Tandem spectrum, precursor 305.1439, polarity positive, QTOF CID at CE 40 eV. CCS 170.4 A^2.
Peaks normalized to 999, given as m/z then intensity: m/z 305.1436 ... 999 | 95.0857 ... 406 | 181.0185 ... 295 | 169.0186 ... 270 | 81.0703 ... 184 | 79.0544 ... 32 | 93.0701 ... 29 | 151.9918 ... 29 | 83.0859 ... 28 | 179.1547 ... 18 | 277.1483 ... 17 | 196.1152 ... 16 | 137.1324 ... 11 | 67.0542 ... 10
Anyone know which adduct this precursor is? [M+H]+. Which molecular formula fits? C15H20N4OS. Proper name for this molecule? 2-[5-(1,2-oxazol-3-yl)-1,3,4-thiadiazol-2-yl]-2-azaspiro[5.5]undecane. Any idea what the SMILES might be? c1cc(-c2nnc(N3CCCC4(CCCCC4)C3)s2)no1.
